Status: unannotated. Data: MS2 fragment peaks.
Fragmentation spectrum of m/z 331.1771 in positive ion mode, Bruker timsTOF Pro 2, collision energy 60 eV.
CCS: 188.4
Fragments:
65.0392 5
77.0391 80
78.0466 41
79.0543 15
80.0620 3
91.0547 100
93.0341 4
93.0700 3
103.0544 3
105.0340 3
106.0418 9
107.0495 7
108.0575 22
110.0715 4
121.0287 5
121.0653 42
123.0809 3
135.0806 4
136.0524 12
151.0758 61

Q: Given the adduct [M+H]+, what is the neutral mass? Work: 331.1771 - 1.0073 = 330.1698 Da.
38 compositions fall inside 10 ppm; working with C17H22N4O3 (+1.9 ppm; RDBE 9).
Interpretation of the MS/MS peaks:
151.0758 C9H11O2+, loss of C8H12N4O
121.0653 C8H9O+, loss of C9H14N4O2
91.0547 C7H7+, loss of C10H16N4O3; benzyl/tropylium
78.0466 C6H6+, loss of C11H17N4O3
77.0391 C6H5+, loss of C11H18N4O3; phenyl
Answer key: 4-[(3,5-dimethoxyphenyl)methyl]-1-(1-methyl-1H-pyrazol-4-yl)piperazin-2-one (C17H22N4O3); SMILES COc1cc(CN2CCN(c3cnn(C)c3)C(=O)C2)cc(OC)c1
